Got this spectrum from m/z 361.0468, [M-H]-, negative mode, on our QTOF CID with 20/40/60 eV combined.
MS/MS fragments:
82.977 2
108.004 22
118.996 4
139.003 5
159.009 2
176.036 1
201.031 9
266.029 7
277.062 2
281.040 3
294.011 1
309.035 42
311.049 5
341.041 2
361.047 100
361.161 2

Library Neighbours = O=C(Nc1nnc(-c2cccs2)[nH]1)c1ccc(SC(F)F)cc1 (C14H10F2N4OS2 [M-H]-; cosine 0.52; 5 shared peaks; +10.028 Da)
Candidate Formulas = C17H12F2N2O3S (+1.1 ppm), C20H14N2OS2 (-1.9 ppm), C13H16F5O2PS (+3.3 ppm), C9H16F5O7P (-3.6 ppm), C9H17ClF2N6OS2 (-5.8 ppm); 158 CHNOPSFCl formulas within 10 ppm
Formula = C17H12F2N2O3S
Smiles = c1cc(C(=O)Nc2ccc3c(c2)C(=O)N(C)C3=O)ccc1SC(F)F
